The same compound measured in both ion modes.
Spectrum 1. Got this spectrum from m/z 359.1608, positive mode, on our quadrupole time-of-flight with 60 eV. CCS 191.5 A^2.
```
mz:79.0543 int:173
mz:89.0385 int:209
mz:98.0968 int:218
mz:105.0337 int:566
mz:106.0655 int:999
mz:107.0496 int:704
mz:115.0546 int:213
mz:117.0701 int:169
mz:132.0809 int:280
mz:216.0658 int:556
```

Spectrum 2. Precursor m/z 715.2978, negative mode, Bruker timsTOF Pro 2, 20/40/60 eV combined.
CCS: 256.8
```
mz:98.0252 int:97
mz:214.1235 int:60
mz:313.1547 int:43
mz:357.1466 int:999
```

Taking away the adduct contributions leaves 358.1535 from 359.1608 as [M+H]+; 358.1525 from 715.2978 as [2M-H]-.
Formula:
C19H22N2O5
Write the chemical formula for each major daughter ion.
from the [M+H]+ precursor, 216.0658 C12H10NO3+, 132.0809 C9H10N+, 107.0496 C7H7O+, 106.0655 C7H8N+, 105.0337 C7H5O+
Canonical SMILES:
O=C(NC1(C(=O)O)CCCCC1)c1ccc(CN2C(=O)CCC2=O)cc1
